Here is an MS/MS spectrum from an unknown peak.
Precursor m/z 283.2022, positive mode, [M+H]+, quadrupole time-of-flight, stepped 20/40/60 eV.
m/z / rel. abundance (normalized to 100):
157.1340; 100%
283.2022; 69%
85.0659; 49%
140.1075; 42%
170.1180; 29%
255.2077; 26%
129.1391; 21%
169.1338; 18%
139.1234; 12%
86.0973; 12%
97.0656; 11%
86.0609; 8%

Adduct [M+H]+ -> M = 283.2022 - 1.0073 = 282.1949 Da
Within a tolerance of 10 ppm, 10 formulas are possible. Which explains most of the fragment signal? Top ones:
C8H26N8OS -0.4 ppm, 45%
C15H26N2O3 +2.1 ppm, 76%
C9H27N6O2P +5.7 ppm, 37%
C8H23FN8O2 +7.5 ppm, 37%
Since C15H26N2O3 explains more fragment intensity than any rival, it was chosen (+2.1 ppm, RDBE 4).
Consistent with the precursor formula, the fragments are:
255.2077 C14H27N2O2+, loss of carbon monoxide (CO)
170.1180 C9H16NO2+, loss of C6H11NO
157.1340 C8H17N2O+, loss of C7H10O2
140.1075 C8H14NO+, loss of C7H13NO2
85.0659 C5H9O+, loss of C10H18N2O2
Fragment-to-structure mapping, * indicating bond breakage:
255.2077 *NCCN(C(=O)CC1CCCCO1)C(*)(C)CCC
170.1180 *CCN(*)C(=O)CC1CCCCO1
157.1340 *N1CCNC(=O)C1(C)CCC
140.1075 *CCNC(=O)C(*)(C)CCC
The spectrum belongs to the C15H26N2O3 compound CCCC1(C)C(=O)NCCN1C(=O)CC1CCCCO1.
